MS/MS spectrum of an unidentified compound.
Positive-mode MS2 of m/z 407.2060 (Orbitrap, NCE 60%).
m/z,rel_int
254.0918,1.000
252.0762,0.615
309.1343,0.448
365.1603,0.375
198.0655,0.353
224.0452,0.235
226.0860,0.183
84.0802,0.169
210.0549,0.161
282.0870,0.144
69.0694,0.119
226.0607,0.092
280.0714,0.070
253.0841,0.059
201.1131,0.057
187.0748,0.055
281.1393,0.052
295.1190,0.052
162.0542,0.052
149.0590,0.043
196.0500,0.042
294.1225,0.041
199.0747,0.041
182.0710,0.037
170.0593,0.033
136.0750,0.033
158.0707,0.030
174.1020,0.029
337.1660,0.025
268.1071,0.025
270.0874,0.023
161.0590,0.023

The [M+H]+ assignment implies a neutral mass of 407.2060 - 1.0073 = 406.1987 Da.
We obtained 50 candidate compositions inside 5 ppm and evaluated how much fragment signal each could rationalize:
C18H27ClN8O -2.2 ppm, 93%
C20H30ClF3N2O -2.8 ppm, 81%
C13H24F2N10O3 -3.4 ppm, 77%
C21H28F2N4S -3.8 ppm, 77%
C23H26N4O3 -4.4 ppm, 100%
C23H26N4O3 accounts for the largest share of fragment intensity and is selected (-4.4 ppm, RDBE 13).
Identify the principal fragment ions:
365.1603 C20H21N4O3+, loss of propene (C3H6)
309.1343 C17H17N4O2+, loss of C6H10O
282.0870 C15H12N3O3+, loss of C8H15N
280.0714 C15H10N3O3+, loss of C8H17N
254.0918 C14H12N3O2+, loss of C9H15NO
252.0762 C14H10N3O2+, loss of C9H17NO
198.0655 C11H8N3O+, loss of C12H19NO2
84.0802 C5H10N+, loss of C18H17N3O3
69.0694 C5H9+, loss of C18H18N4O3
It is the C23H26N4O3 compound drawn as CC1CCN(C(=O)c2cc(-c3ccc4c(c3)OCCO4)nc3c2cnn3C(C)C)C1.
